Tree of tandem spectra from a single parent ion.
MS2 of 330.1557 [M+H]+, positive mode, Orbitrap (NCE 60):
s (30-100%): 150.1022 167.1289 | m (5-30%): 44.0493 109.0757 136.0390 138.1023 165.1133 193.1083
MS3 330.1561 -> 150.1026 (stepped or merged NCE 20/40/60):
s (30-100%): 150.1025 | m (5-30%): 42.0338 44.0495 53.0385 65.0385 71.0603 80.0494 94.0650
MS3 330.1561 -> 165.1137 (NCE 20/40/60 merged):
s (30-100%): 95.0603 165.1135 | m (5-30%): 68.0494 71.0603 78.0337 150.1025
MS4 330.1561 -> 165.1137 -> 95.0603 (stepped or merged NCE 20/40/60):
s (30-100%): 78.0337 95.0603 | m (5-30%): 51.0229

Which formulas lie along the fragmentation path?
C16H20N5O3+ -(C8H8N2O3)-> C8H12N3+
C16H20N5O3+ -(C8H7NO3)-> C8H13N4+ -(C3H6N2)-> C5H7N2+
Formula	C16H19N5O3
Smiles	Cc1cc(CNC(=O)Nc2ccc3c(c2)OCO3)nc(N(C)C)n1
